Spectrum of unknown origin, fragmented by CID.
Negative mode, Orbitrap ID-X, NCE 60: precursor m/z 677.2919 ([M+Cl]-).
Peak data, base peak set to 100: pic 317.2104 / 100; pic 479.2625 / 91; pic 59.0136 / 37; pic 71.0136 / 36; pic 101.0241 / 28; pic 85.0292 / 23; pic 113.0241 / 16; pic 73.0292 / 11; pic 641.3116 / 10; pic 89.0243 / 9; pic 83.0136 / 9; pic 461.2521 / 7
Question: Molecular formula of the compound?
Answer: C32H50O13
Question: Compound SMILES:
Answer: C1CCC2(C)C3CCC4(OC5OC(CO)C(O)C(O)C5OC5OC(CO)C(O)C(O)C5O)CC3(CCC2C1(C)C(=O)O)CC4=C
Question: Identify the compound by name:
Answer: Steviolbioside
